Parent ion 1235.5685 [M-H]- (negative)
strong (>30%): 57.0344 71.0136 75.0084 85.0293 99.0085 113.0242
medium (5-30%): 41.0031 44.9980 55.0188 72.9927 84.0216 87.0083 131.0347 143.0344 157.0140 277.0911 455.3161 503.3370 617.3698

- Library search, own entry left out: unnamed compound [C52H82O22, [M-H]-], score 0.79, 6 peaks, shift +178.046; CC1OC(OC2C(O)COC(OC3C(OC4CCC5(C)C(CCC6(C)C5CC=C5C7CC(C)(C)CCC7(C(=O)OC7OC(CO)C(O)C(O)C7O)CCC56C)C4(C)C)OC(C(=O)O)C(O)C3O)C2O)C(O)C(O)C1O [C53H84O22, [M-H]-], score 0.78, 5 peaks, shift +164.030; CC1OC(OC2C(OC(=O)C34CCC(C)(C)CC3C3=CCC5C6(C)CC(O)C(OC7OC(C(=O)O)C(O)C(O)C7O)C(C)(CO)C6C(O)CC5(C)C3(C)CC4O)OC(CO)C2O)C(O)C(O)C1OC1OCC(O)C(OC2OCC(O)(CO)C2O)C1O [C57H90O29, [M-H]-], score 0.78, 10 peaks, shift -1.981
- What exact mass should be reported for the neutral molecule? 1236.5775
- From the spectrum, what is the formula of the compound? C58H92O28
- Write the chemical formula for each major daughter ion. 113.0242 C5H5O3-; 85.0293 C4H5O2-; 75.0084 C2H3O3-; 71.0136 C3H3O2-; 57.0344 C3H5O-
- Identify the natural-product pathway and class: Terpenoids; Triterpenoids
- Best-matching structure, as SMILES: CC1OC(OC2C(O)COC(OC3C(C)OC(OC4C(OC(=O)C56CCC(C)(C)CC5C5=CCC7C8(C)CC(O)C(OC9OC(C(=O)O)C(O)C(O)C9O)C(C)(CO)C8C(O)CC7(C)C5(C)CC6)OCC(O)C4O)C(O)C3O)C2O)C(O)C(O)C1O
- Exam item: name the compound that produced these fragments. Butyroside C
- MS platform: Orbitrap ID-X, MSn scans merged into one pseudo-MS2
- CE: NCE 20/40/45/60 merged
